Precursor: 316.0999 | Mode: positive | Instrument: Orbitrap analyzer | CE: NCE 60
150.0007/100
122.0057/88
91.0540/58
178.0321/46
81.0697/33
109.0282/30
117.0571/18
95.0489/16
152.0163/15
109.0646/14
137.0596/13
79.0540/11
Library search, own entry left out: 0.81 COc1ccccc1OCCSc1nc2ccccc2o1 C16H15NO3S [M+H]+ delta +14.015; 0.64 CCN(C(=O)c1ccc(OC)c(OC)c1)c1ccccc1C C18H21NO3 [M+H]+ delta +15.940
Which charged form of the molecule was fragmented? [M+H]+
Suggest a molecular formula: C17H17NO3S
Which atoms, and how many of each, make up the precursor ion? C17H18NO3S+
Assign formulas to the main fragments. 178.0321 C9H8NOS+, 152.0163 C7H6NOS+, 150.0007 C7H4NOS+, 122.0057 C6H4NS+, 109.0282 C6H5O2+, 95.0489 C6H7O+, 91.0540 C7H7+, 81.0697 C6H9+
What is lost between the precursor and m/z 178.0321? C8H10O2
Exam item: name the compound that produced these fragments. 2-[2-(4-Ethoxy-phenoxy)-ethylsulfanyl]-benzooxazole
Structure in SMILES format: CCOc1ccc(OCCSc2nc3ccccc3o2)cc1
